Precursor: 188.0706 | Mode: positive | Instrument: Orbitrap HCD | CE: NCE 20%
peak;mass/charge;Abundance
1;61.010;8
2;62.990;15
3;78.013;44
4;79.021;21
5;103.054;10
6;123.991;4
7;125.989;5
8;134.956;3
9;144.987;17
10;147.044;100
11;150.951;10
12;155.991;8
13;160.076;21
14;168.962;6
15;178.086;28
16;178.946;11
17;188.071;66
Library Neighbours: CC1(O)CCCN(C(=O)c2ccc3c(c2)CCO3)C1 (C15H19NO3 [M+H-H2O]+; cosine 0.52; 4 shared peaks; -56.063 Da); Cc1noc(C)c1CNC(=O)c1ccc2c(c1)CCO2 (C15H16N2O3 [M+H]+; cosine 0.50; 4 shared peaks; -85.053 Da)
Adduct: [M+H-H2O]+
Formula: C11H11NO3
Precursor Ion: C11H10NO2+
Fragments: 160.076 C10H10NO+; 147.044 C9H7O2+; 103.054 C8H7+
Smiles: N1(c2cccc(C(=O)O)c2)CCCC1=O
